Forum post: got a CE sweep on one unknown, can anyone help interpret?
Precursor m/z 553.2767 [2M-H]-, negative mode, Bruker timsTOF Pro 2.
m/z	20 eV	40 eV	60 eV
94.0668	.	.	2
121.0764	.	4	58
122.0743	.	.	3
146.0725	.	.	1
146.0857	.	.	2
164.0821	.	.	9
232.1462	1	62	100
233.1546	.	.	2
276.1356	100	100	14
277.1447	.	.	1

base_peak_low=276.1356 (C14H18N3O3-); base_peak_high=232.1462 (C13H18N3O-)
Q: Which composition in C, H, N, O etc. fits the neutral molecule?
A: C14H19N3O3
Q: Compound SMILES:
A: Cc1nc(C)c(C(=O)N2CC(C)C(C(=O)O)C2)nc1C
